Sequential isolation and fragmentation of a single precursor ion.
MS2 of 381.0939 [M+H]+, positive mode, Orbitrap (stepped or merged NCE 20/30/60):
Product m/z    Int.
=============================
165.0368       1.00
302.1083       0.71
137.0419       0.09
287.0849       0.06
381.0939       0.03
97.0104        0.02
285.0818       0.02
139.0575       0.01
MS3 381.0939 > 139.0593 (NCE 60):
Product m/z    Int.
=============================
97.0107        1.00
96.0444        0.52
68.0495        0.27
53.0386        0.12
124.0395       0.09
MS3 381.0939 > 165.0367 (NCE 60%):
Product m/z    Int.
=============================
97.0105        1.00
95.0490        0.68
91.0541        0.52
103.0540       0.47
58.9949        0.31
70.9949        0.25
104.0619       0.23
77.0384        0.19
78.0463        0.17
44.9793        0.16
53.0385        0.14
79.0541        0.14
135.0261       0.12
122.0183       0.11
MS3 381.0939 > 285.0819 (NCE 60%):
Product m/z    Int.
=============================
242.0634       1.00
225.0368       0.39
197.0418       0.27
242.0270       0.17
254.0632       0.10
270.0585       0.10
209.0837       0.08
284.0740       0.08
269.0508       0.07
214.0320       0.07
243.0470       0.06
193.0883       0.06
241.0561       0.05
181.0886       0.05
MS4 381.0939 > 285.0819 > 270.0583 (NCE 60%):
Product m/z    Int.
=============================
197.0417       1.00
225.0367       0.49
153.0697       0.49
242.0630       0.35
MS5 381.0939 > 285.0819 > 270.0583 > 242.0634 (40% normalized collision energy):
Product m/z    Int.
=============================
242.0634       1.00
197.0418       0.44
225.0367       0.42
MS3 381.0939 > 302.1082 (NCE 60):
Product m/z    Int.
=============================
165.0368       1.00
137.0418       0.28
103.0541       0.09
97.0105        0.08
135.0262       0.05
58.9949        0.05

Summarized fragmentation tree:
C17H21N2O4S2+ -(C8H12N2O3S)-> C9H9OS+
C17H21N2O4S2+ -(CH6NO2S)-> C16H15NO2S+ -(CH3)-> C15H12NO2S+ -(CO)-> C14H12NOS+
C17H21N2O4S2+ -(CH3O2S)-> C16H18N2O2S+
{"formula": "C17H20N2O4S2", "smiles": "COc1ccc(NC(=O)c2csc3c2CCCC3)cc1NS(C)(=O)=O"}
